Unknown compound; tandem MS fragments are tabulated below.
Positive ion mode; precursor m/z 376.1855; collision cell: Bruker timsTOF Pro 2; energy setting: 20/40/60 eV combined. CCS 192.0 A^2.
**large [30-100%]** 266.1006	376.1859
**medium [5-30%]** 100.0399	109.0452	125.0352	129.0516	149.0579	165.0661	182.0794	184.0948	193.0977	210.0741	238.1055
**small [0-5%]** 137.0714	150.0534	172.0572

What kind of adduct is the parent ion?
[M+H]+
Predicted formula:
C17H24F3N3O3
Notes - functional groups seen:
amide, alcohol, piperidine, trifluoromethyl
Deduced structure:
O=C(CCc1nc(C2CCCC2)no1)N1CCC(C(O)C(F)(F)F)CC1
